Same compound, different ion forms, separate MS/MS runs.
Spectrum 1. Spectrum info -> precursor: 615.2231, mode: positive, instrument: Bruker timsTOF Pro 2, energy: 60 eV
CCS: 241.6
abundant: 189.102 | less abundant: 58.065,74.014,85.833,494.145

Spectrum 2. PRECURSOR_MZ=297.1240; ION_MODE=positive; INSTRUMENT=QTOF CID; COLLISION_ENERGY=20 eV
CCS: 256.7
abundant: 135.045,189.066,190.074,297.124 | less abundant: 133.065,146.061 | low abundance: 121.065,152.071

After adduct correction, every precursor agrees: 296.1169 from 615.2231 as [2M+Na]+; 296.1167 from 297.1240 as [M+H]+.
FORMULA	C17H16N2O3
FRAGMENTS	from the [M+H]+ precursor, 190.074 C10H10N2O2+; 189.066 C10H9N2O2+
SMILES	COc1ccc(-c2nnc(COc3cccc(C)c3)o2)cc1
